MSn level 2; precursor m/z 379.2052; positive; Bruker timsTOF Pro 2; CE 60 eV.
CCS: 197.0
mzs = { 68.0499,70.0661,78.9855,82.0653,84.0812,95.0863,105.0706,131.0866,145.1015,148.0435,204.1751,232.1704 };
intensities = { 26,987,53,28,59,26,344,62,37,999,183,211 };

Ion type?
[M+H]+
Identify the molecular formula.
C20H30N2O3S
What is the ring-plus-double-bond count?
7
Does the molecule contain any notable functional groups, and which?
amide, sulfonamide, benzene ring, piperidine, pyrrolidine
Any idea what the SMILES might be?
Cc1ccc(CCC2CCN(C(=O)C3CCCN3S(C)(=O)=O)CC2)cc1
